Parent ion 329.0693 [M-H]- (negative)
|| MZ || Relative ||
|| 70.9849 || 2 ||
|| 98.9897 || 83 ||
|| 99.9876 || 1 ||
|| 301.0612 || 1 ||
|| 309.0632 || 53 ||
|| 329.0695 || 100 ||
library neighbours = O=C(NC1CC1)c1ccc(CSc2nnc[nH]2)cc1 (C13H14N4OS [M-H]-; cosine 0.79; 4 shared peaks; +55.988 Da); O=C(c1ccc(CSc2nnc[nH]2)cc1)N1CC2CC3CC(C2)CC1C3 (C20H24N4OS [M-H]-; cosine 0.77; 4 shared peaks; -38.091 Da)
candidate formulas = C13H13F3N4OS (+1.1 ppm), C16H20Cl2O3 (-7.2 ppm), C15H12ClFN6 (-9.2 ppm), C18H13ClF2N2 (+9.2 ppm); 85 CHNOPSFCl formulas within 10 ppm
formula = C13H13F3N4OS
fragments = 309.0632 C13H11F2N4OS-
smiles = CN(CC(F)(F)F)C(=O)c1ccc(CSc2nnc[nH]2)cc1
instrument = Bruker timsTOF Pro 2
collision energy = 20 eV
ccs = 167.9
